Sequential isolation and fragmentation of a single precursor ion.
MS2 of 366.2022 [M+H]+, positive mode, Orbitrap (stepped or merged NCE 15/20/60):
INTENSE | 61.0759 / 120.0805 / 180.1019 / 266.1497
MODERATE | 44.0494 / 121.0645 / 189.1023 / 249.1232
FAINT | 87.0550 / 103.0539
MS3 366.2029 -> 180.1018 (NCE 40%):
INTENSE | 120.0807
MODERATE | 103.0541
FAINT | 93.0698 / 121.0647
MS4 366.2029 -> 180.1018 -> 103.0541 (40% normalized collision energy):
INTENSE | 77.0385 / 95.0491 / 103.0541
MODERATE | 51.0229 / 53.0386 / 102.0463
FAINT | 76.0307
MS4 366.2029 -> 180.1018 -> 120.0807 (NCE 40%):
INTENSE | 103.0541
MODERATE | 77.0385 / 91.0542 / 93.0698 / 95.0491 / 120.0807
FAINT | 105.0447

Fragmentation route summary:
C18H28N3O5+ -(C8H14N2O3)-> C10H14NO2+ -(C2H7NO2)-> C8H7+
C18H28N3O5+ -(C8H14N2O3)-> C10H14NO2+ -(C2H4O2)-> C8H10N+
- what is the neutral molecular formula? C18H27N3O5
- Candidate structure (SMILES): c1cccc(CC(NC(=O)NCCNC(=O)OC(C)(C)C)C(=O)OC)c1
